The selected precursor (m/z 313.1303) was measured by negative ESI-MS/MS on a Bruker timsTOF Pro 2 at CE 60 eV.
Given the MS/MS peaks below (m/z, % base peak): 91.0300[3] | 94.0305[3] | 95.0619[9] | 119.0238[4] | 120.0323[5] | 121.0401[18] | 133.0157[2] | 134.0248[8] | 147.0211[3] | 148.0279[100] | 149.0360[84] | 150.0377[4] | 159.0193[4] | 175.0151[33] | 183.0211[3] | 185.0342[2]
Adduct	[M-H]-
Formula	C16H18N4O3
Fragments	175.0151 C8H3N2O3-, 149.0360 C7H5N2O2-, 148.0279 C7H4N2O2-
Groups	amide, benzene ring, pyrazole
Smiles	CCCn1nc(C)c(C(=O)Nc2ccc3oc(=O)[nH]c3c2)c1C
